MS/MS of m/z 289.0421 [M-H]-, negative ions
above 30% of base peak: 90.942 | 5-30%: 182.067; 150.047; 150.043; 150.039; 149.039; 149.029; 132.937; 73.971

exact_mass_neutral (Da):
290.0492
Provide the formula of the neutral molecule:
C11H15ClN2O3S
What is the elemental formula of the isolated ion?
C11H14ClN2O3S-
Output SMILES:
c1(Cl)c(O)nsc1C(=O)NCC1(OC)CCCC1
MS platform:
Bruker timsTOF Pro 2
Which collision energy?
60 eV
Collision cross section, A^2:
169.1
